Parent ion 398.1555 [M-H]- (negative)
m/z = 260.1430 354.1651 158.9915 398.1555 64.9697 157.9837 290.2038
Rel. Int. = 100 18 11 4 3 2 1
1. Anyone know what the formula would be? C18H26FN3O4S
2. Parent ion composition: C18H25FN3O4S-
3. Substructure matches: carboxylic acid, tertiary amine, sulfonamide, benzene ring, piperidine, piperazine, aryl fluoride
4. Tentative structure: CN1CCCCC1CN1CCN(S(=O)(=O)c2cc(F)cc(C(=O)O)c2)CC1
5. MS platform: Orbitrap ID-X
6. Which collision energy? NCE 30%
